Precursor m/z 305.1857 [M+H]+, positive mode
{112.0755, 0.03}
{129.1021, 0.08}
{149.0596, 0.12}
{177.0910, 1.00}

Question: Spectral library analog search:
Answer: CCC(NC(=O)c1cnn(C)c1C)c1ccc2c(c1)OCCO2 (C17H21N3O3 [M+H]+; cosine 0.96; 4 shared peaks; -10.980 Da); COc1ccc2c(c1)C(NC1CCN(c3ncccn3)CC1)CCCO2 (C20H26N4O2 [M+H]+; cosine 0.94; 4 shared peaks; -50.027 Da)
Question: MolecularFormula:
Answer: C17H24N2O3
Question: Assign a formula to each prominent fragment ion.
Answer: 177.0910 C11H13O2+, 149.0596 C9H9O2+, 129.1021 C6H13N2O+
Question: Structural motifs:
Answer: amide, secondary amine, benzene ring, piperidine
Question: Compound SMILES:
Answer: CCC(NC(=O)C1CCCNC1)c1ccc2c(c1)OCCO2
Question: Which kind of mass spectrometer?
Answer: Orbitrap ID-X
Question: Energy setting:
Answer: NCE 30
